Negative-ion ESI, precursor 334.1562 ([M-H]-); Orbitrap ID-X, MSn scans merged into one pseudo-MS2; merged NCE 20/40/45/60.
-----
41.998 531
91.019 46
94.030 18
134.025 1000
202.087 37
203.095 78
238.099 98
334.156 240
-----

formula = C20H21N3O2
fragments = 238.099 C14H12N3O-; 203.095 C12H13NO2-; 202.087 C12H12NO2-; 134.025 C7H4NO2-; 91.019 C6H3O-; 41.998 CNO-
smiles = O=C(Nc1cccc(OCc2cn3ccccc3n2)c1)C1CCCC1
